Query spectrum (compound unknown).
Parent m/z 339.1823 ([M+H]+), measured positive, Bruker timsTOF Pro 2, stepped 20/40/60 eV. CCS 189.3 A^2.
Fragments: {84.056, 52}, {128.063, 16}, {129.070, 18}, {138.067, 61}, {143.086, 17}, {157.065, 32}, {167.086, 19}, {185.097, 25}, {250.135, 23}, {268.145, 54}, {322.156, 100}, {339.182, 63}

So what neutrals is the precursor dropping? H3N (ammonia) to 322.156
Determine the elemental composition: C19H22N4O2
Which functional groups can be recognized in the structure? amide, benzene ring, pyrazole
Predicted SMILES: NC(=O)CCn1ccc(NC(=O)C2CC23CCCc2ccccc23)n1
